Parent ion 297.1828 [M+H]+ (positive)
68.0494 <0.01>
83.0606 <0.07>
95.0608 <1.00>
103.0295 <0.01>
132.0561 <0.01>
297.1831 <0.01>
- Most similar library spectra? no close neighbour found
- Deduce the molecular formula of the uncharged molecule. C16H20N6
- Write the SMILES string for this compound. Cn1cncc1CNC1CCN(c2ccc(C#N)cn2)CC1
- Instrument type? Bruker timsTOF Pro 2
- Which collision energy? stepped 20/40/60 eV
- CCS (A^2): 171.1
